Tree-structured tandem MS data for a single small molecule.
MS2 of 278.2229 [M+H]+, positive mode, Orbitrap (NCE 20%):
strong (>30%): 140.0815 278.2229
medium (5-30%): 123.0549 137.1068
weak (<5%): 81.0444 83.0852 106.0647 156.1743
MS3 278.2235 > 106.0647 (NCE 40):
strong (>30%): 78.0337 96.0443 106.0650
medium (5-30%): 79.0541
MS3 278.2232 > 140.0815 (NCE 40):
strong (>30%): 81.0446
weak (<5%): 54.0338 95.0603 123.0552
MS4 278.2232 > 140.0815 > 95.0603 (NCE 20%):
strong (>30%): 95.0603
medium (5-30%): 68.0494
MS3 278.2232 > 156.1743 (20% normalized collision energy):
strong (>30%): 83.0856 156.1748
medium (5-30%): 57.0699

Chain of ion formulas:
C16H28N3O+ -(C9H20N2O)-> C7H8N+
C16H28N3O+ -(C10H18)-> C6H10N3O+ -(CH3NO)-> C5H7N2+
C16H28N3O+ -(C6H6N2O)-> C10H22N+
Q: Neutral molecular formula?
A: C16H27N3O
Q: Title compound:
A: 3-(1H-PYRAZOL-4-YL)-N-(3,3,5,5-TETRAMETHYLCYCLOHEXYL)PROPANAMIDE
Q: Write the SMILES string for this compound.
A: CC1(C)CC(NC(=O)CCc2cn[nH]c2)CC(C)(C)C1
